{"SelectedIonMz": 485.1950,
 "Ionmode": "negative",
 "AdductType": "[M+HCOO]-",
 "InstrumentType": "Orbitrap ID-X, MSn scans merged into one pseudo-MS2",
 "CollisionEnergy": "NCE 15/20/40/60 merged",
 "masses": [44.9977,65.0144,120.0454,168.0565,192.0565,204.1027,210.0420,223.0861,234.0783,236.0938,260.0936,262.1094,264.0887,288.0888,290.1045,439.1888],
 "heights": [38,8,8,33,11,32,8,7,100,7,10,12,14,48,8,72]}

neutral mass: 440.1961
formula: C25H24N6O2
neutral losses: CH2O2 (formic acid from the adduct) to 439.1888
smiles: CCOc1cccc(CNC(=O)CCc2nnc3c4cc(-c5ccccc5)nn4ccn23)c1
name: N-(3-ethoxybenzyl)-3-(9-phenylpyrazolo[1,5-a][1,2,4]triazolo[3,4-c]pyrazin-3-yl)propanamide
